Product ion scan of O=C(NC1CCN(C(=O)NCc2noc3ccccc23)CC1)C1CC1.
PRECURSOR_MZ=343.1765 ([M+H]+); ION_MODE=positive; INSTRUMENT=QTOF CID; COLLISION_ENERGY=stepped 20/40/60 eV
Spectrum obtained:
BIG PEAKS [30-100%] at m/z 169.134 [C9H17N2O+]; 127.087 [C6H11N2O+].
MID-SIZE PEAKS [5-30%] at m/z 343.177 [C18H23N4O3+]; 195.114 [C10H15N2O2+]; 84.081 [C5H10N+]; 69.034 [C4H5O+].
SMALL PEAKS [0-5%] at m/z 175.051 [C9H7N2O2+]; 132.045 [C8H6NO+]; 101.108 [C5H13N2+].
